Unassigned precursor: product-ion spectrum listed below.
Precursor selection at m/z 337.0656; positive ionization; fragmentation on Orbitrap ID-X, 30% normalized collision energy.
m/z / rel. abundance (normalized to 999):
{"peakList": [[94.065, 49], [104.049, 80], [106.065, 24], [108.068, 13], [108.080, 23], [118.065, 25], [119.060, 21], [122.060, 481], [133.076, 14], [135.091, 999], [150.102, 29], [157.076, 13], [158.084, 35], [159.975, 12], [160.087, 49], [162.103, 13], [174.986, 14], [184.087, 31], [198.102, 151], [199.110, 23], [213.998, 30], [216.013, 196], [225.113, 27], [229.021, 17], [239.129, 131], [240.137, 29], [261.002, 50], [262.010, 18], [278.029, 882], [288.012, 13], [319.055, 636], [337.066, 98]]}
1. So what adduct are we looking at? [M+H]+
2. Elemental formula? C14H17BrN4O
3. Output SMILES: c1cncc(C(O)CN(C)c2nc(C)nc(C)c2Br)c1
